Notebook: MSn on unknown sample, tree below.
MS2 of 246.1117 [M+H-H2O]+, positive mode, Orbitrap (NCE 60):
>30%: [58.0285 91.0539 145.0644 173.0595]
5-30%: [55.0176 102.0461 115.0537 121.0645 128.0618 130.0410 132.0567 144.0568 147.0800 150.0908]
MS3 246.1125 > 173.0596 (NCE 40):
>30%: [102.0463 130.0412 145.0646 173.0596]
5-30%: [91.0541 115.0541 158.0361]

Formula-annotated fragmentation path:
C14H16NO3+ -(C3H7NO)-> C11H9O2+
formula	C14H17NO4
smiles	COc1ccc(C2C(C(=O)O)CCC(=O)N2C)cc1
